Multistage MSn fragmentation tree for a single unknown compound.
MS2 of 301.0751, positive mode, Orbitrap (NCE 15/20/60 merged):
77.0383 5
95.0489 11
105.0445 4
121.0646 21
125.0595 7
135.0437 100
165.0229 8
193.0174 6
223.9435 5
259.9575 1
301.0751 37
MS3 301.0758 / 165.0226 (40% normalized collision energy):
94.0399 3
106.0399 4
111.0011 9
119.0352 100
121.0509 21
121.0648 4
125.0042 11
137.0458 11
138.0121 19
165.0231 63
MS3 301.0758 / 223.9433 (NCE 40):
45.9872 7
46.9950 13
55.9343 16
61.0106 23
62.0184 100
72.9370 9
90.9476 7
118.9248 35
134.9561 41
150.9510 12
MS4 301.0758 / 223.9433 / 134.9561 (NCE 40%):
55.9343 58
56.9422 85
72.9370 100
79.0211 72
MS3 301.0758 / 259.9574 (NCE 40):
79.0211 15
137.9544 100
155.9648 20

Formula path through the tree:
C14H13N4O2S+, minus C8H8O2 gives C6H5N4S+
- Ion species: [M+H]+
- Elemental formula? C14H12N4O2S
- Best-matching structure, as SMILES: COc1ccc(C(=O)CSc2ncnc3nc[nH]c23)cc1
